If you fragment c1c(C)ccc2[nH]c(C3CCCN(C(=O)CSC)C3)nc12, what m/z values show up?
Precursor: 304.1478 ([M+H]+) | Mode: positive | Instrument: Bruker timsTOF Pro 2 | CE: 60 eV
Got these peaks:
mz=70.066 int=9 <C4H8N+>,
mz=79.055 int=9,
mz=106.066 int=25 <C7H8N+>,
mz=133.077 int=18 <C8H9N2+>,
mz=145.077 int=41 <C9H9N2+>,
mz=146.084 int=56 <C9H10N2+>,
mz=147.092 int=30 <C9H11N2+>,
mz=157.077 int=9 <C10H9N2+>,
mz=159.092 int=100 <C10H11N2+>,
mz=169.076 int=7 <C11H9N2+>,
mz=170.084 int=25 <C11H10N2+>,
mz=171.092 int=15 <C11H11N2+>,
mz=172.099 int=11 <C11H12N2+>,
mz=173.108 int=13 <C11H13N2+>,
mz=183.092 int=54 <C12H11N2+>,
mz=184.099 int=33 <C12H12N2+>,
mz=185.107 int=23 <C12H13N2+>,
mz=187.124 int=47 <C12H15N2+>,
mz=197.109 int=7,
mz=199.124 int=19 <C13H15N2+>
